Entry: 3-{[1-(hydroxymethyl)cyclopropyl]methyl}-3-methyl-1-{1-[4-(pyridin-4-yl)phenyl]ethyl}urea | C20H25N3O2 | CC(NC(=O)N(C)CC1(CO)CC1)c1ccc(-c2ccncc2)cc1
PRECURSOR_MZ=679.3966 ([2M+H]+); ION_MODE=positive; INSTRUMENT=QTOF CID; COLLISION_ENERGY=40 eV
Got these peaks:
(116.1098,169), (225.1007,355), (322.1938,91), (340.2030,1000)
CCS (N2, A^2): 269.1
